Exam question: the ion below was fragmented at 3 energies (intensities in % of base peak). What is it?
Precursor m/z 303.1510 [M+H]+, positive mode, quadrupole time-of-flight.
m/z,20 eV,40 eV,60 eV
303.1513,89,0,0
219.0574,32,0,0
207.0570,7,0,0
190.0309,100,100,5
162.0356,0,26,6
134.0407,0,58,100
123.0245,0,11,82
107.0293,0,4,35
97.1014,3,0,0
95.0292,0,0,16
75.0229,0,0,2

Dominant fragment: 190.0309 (C10H5FNO2+) at low energy, 134.0407 (C8H5FN+) at high energy.
Q: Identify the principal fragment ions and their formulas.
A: 219.0574 C11H8FN2O2+; 190.0309 C10H5FNO2+; 162.0356 C9H5FNO+; 134.0407 C8H5FN+; 95.0292 C6H4F+
Q: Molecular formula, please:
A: C17H19FN2O2
Q: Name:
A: 5-(2-fluorophenyl)-4-(2,3,4-trimethylpyrrolidine-1-carbonyl)-1,3-oxazole
Q: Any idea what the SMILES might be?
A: CC1CN(C(=O)c2ncoc2-c2ccccc2F)C(C)C1C
